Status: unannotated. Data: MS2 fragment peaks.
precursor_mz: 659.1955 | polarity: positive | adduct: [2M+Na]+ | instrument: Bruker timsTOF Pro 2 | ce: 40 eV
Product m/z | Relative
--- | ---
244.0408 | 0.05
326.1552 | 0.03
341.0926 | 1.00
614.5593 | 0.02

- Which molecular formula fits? C16H18N2O3S
- Which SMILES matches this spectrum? O=C(O)C1CCCN1C(=O)CCCc1nc2ccccc2s1
